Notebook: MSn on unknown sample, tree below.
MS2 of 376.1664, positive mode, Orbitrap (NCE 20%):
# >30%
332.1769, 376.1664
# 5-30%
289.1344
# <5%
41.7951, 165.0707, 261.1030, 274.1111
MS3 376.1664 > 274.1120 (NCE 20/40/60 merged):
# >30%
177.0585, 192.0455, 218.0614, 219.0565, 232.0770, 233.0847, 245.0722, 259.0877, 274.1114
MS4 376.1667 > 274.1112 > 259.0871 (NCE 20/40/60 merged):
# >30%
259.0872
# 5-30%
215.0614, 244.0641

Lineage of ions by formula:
C19H23FN3O4+ -(C4H8NO2)-> C15H15FN2O2+ -(CH3)-> C14H12FN2O2+
{"adduct": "[M+H]+", "formula": "C19H22FN3O4", "class": "Quinolines and derivatives / Quinoline carboxylic acids", "name": "Gatifloxacin", "smiles": "C1CNC(C)CN1c1c(F)cc2c(=O)c(C(=O)O)cn(C3CC3)c2c1OC"}
